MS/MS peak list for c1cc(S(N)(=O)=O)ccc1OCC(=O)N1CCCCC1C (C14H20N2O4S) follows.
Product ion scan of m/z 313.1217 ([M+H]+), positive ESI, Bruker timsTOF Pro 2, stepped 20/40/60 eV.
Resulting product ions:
+++ (over 30%): 84.0818 [C5H10N+] 140.1078 [C8H14NO+] 296.0952 [C14H18NO4S+] 313.1224 [C14H21N2O4S+] | ++ (5 to 30%): 98.0974 [C6H12N+] 112.1131 [C7H14N+] 126.0920 [C7H12NO+] | + (up to 5%): 186.0231 [C7H8NO3S+]
CCS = 242.4
